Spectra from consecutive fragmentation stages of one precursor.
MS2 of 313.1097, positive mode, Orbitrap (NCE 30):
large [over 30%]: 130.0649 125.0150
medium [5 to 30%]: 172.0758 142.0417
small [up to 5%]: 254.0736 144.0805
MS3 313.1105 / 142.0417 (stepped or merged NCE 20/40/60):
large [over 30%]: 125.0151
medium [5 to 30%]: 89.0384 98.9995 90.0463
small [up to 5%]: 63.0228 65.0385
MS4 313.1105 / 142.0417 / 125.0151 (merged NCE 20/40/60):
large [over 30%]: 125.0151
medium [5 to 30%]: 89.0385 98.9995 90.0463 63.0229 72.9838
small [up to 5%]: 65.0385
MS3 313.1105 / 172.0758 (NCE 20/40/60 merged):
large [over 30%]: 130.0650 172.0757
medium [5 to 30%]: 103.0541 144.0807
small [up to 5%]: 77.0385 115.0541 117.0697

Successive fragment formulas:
C18H18ClN2O+, minus C11H9NO gives C7H9ClN+, minus H3N gives C7H6Cl+
C18H18ClN2O+, minus C7H8ClN gives C11H10NO+
1. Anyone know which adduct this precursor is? [M+H]+
2. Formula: C18H17ClN2O
3. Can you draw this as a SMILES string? O=C(CCc1ccc2cc[nH]c2c1)NCc1cccc(Cl)c1
4. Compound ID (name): N-[(3-CHLOROPHENYL)METHYL]-3-(1H-INDOL-6-YL)PROPANAMIDE
